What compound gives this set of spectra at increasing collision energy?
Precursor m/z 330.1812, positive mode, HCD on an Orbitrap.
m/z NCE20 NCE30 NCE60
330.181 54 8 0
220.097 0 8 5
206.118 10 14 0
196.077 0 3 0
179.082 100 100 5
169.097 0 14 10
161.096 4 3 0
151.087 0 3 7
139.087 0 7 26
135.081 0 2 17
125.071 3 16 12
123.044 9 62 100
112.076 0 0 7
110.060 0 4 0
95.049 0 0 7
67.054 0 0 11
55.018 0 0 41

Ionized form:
[M+H]+
Which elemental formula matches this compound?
C18H23N3O3
Write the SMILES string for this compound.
COc1cccc(CCNC(=O)Cn2cnc(C(C)C)cc2=O)c1
